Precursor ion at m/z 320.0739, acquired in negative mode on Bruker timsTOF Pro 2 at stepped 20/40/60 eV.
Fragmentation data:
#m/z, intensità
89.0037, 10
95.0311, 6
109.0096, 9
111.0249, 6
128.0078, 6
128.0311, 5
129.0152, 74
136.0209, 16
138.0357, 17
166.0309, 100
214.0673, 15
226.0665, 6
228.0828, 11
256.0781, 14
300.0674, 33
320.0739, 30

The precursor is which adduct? [M-H]-. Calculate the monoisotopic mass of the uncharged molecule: 321.0813. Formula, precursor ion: C16H12F2NO4-. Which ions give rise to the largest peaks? 300.0674 C16H11FNO4-; 256.0781 C15H11FNO2-; 228.0828 C14H11FNO-; 166.0309 C8H5FNO2-; 138.0357 C7H5FNO-; 136.0209 C7H3FNO-; 109.0096 C6H2FO-; 89.0037 C6HO-. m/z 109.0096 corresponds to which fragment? C6H2FO-. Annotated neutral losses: FH (hydrogen fluoride) to 300.0674. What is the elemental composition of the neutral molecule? C16H13F2NO4. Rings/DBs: 10. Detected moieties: carboxylic acid; amide; benzene ring; aryl fluoride. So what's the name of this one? 3-{[2-(2,4-difluorophenoxy)acetamido]methyl}benzoic acid. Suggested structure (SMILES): Fc1cc(F)ccc1OCC(=O)NCc1cccc(C(=O)O)c1.
